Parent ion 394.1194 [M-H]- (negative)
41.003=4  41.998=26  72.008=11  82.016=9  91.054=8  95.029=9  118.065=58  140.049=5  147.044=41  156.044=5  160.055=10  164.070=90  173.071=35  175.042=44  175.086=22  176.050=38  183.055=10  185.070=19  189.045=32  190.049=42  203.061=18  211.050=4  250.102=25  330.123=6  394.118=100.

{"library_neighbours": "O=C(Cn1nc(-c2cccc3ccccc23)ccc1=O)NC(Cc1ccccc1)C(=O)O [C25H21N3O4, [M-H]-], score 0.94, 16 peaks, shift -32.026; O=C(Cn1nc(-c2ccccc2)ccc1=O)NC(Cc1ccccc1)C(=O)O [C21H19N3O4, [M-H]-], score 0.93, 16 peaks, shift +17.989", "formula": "C21H18FN3O4", "fragments": "190.049 C10H8NO3-; 164.070 C9H10NO2-; 118.065 C8H8N-", "diagnostic_ions": "41.998 = cyanate", "smiles": "c1(F)ccccc1-c1ccc(=O)n(CC(=O)NC(Cc2ccccc2)C(=O)O)n1", "instrument": "Orbitrap ID-X", "collision_energy": "NCE 20/30/60 merged"}
